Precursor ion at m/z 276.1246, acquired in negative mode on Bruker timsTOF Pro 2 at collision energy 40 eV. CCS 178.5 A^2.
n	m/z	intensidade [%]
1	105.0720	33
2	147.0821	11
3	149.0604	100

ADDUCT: [M-H]-
CANDIDATE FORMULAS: C15H19NO4 (+1.7 ppm), C12H20FNO5 (-2.4 ppm), C13H21F2NOS (+2.5 ppm), C16H20FNS (+6.6 ppm); 15 CHNOPSFCl formulas within 10 ppm
FORMULA: C15H19NO4
PRECURSOR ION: C15H18NO4-
SMILES: Cc1cc(C)cc(C(=O)N2CCOC(CC(=O)O)C2)c1
